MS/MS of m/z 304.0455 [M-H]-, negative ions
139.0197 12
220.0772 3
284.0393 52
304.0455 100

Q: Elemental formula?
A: C12H13F2NO4S
Q: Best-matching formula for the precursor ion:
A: C12H12F2NO4S-
Q: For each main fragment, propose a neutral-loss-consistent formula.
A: 284.0393 C12H11FNO4S-
Q: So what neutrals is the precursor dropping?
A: FH (hydrogen fluoride) to 284.0393
Q: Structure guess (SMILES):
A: Cc1cc(F)c(S(=O)(=O)NC(=O)C2(C)COC2)cc1F
Q: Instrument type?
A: Orbitrap ID-X
Q: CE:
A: 20% (normalized)
